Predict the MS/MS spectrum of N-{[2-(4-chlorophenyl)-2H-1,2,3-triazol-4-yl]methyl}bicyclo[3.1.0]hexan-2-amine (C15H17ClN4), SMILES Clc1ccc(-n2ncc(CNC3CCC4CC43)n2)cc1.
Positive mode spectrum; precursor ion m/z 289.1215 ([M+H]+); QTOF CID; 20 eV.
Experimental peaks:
79.055 124 C6H7+
81.071 746 C6H9+
192.033 999 C9H7ClN3+
209.059 134 C9H10ClN4+
289.122 121 C15H18ClN4+
CCS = 175.6
